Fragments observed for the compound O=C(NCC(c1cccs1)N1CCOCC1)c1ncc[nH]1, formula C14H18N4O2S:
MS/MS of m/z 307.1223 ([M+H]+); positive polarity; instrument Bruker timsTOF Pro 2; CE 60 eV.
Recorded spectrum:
strong (>30%): 126.038 [C6H8NS+] 99.027 [C5H7S+] 97.011 [C5H5S+] 95.024 [C4H3N2O+] 93.058 [C6H7N+]
medium (5-30%): 134.007 [C7H4NS+] 109.011 [C6H5S+] 148.022 [C8H6NS+]
